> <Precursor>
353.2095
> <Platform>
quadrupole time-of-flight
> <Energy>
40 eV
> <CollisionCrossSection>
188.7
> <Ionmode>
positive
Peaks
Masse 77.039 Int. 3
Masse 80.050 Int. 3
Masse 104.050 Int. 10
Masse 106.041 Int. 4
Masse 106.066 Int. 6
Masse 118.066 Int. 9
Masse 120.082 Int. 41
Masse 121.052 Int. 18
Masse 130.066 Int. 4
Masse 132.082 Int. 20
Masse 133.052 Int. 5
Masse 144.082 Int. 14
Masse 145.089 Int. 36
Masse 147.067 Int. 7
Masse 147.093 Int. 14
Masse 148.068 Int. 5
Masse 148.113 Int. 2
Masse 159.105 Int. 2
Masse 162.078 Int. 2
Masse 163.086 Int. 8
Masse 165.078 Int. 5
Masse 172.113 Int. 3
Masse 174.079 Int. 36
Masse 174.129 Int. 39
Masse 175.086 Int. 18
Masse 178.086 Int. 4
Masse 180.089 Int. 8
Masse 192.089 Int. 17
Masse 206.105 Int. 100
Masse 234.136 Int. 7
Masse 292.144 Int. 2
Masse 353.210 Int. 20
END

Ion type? [M+H]+
So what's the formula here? C19H24N6O
Proposed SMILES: CCC1CN(c2ccccc2)CCN1c1cc(COC)nc2ncnn12
